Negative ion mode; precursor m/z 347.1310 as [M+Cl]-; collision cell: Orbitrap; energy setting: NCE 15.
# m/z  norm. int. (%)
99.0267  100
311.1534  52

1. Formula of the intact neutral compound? C14H24N4O2S
2. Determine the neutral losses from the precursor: ClH (hydrogen chloride) to 311.1534
3. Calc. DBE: 5
4. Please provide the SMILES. CCCc1nnsc1C(=O)NC1CCN(CCOC)CC1
